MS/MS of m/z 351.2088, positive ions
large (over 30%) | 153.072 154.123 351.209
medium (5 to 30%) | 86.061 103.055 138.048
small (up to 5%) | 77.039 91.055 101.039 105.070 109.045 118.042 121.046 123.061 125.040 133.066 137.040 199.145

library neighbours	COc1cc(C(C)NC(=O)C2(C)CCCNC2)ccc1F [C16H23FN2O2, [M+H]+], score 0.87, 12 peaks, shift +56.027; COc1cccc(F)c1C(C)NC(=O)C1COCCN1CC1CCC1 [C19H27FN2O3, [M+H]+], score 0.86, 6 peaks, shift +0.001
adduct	[M+H]+
neutral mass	350.2006
formula	C19H27FN2O3
fragments	199.145 C10H19N2O2+; 154.123 C9H16NO+; 153.072 C9H10FO+; 138.048 C8H7FO+; 86.061 C4H8NO+
diagnostic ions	109.045 = fluorobenzyl
groups	amide; methoxy; tertiary amine; benzene ring; morpholine; aryl fluoride
smiles	COc1ccc(C(C)NC(=O)C2COCCN2C2CCCC2)cc1F
instrument	Bruker timsTOF Pro 2
collision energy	20/40/60 eV combined
ccs	186.2
